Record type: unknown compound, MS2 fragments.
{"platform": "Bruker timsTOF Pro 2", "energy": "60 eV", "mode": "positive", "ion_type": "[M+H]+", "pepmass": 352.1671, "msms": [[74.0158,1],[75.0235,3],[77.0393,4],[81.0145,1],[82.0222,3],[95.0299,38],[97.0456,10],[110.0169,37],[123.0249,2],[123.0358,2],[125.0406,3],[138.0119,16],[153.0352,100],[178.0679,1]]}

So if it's [M+H]+, the molecule itself is 352.1671 - 1.0073 = 351.1598 Da.
Mass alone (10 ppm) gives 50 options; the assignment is C17H22FN3O4, error +1.1 ppm, RDBE 8.
MS2 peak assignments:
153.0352 C8H6FO2+, loss of C9H17N3O2
97.0456 C6H6F+, loss of C11H17N3O4
95.0299 C6H4F+, loss of C11H19N3O4
82.0222 C5H3F+, loss of C12H20N3O4
75.0235 C6H3+, loss of C11H20FN3O4
For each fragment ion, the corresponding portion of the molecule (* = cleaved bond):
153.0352 *C(=O)c1cc(F)ccc1OC
97.0456 *c1ccc(F)cc1*
95.0299 *c1ccc(F)cc1*
Confirmed: COc1ccc(F)cc1C(=O)N1CCN(C2(C(N)=O)CCOC2)CC1 (C17H22FN3O4).
